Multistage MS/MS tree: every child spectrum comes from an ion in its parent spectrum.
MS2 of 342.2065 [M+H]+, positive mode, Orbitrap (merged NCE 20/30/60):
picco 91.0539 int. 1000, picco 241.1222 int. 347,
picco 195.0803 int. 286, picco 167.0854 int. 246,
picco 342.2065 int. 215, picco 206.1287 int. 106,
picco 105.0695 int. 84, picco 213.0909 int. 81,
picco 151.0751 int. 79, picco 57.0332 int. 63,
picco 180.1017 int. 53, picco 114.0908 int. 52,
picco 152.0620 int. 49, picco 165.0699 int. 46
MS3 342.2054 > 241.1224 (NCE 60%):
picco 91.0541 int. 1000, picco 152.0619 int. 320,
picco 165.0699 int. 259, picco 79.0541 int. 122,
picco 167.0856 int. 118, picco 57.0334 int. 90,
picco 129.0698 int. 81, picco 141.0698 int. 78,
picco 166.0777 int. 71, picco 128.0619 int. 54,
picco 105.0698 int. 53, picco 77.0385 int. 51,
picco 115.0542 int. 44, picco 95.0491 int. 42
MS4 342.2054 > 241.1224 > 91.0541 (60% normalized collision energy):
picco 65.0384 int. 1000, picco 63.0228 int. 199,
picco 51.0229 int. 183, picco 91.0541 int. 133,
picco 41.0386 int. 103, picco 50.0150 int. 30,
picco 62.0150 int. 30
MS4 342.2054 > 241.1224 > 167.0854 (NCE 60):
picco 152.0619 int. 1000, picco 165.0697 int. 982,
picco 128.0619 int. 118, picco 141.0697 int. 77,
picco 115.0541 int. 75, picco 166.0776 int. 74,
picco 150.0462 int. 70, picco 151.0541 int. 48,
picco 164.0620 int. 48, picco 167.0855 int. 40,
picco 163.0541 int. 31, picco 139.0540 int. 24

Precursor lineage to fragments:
C21H28NO3+ -(C5H11NO)-> C16H17O2+ -(C9H10O2)-> C7H7+
C21H28NO3+ -(C5H11NO)-> C16H17O2+ -(C3H6O2)-> C13H11+
Deduce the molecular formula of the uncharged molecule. C21H27NO3
Structure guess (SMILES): CCOc1cccc(CNCC2CCCO2)c1OCc1ccccc1
